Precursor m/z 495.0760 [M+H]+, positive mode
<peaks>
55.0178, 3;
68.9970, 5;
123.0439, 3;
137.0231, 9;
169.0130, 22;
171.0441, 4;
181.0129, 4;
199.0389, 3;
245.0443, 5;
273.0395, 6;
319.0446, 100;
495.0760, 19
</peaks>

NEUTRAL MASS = 494.0697
CANDIDATE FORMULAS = C17H14ClF2N10O2P (-1.7 ppm), C21H18O14 (-1.9 ppm), C20H16ClF5N2O5 (+3.9 ppm); 285 CHNOPSFCl formulas within 5 ppm
FORMULA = C21H18O14
FRAGMENTS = 319.0446 C15H11O8+, 273.0395 C14H9O6+, 181.0129 C8H5O5+, 68.9970 C3HO2+, 55.0178 C3H3O+
CLASS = Phenylpropanoids and polyketides > Flavonoids
GROUPS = carboxylic acid; phenol; alcohol; glycoside; benzene ring
NAME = Hibifolin
SMILES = O=C(O)C1OC(Oc2c(O)cc(O)c3c(=O)c(O)c(-c4ccc(O)c(O)c4)oc23)C(O)C(O)C1O
INSTRUMENT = Orbitrap ID-X, MSn scans merged into one pseudo-MS2
COLLISION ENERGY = stepped or merged NCE 20/30/40/60
